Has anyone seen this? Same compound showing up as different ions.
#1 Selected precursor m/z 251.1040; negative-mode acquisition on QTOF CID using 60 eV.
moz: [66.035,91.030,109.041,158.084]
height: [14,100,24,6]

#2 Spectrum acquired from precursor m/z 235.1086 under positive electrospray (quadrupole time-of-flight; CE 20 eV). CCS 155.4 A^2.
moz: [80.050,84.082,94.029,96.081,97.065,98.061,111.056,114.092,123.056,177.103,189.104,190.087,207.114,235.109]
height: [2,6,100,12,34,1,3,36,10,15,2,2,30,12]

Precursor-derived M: 252.1113 from 251.1040 as [M-H]-, 252.1119 from 235.1086 as [M+H-H2O]+.
Formula	C12H16N2O4
Fragments	from the [M-H]- precursor, 109.041 C5H5N2O-; 91.030 C5H3N2-; 66.035 C4H4N-
Smiles	O=C(NCC1(C(=O)O)CCOCC1)c1ccc[nH]1
Name	4-{[(1H-pyrrol-2-yl)formamido]methyl}oxane-4-carboxylic acid
